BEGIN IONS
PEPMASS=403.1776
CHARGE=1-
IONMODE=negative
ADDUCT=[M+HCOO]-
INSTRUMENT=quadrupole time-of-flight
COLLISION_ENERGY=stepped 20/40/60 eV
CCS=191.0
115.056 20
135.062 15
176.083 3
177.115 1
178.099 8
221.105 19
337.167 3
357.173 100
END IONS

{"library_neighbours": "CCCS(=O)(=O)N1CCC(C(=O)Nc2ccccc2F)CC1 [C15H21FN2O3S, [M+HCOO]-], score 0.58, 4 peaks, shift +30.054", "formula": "C19H23FN4O2", "fragments": "357.173 C19H22FN4O2-; 221.105 C10H13N4O2-; 115.056 C9H7-", "smiles": "Cc1nnc(C2CC(O)C(CNC(=O)CC=Cc3ccccc3F)C2)[nH]1"}
